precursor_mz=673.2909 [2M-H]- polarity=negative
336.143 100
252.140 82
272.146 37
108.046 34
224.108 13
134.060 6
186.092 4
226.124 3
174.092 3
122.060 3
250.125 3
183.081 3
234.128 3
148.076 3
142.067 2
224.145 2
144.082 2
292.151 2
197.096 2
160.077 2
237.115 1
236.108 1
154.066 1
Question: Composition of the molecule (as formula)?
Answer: C18H21F2NO3
Question: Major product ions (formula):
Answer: 252.140 C17H18NO-; 224.108 C15H14NO-; 186.092 C12H12NO-; 134.060 C8H8NO-; 108.046 C6H6NO-
Question: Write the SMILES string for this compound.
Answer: O=C(N1CCC(c2ccccc2C(=O)O)CC1)C1(C)CC(F)(F)C1
Question: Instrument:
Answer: Bruker timsTOF Pro 2
Question: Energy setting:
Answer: 60 eV
Question: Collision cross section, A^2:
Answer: 260.7
